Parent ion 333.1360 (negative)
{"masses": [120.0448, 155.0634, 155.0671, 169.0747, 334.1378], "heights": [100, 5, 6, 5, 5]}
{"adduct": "[M-H]-", "formula": "C19H18N4O2", "fragments": "155.0634 C10H7N2-; 120.0448 C7H6NO-", "rdbe": "13", "smiles": "Cn1cc(-c2cccc(CNC(=O)c3ccc(C(N)=O)cc3)c2)cn1", "instrument": "Bruker timsTOF Pro 2", "collision_energy": "40 eV", "ccs": "191.7"}
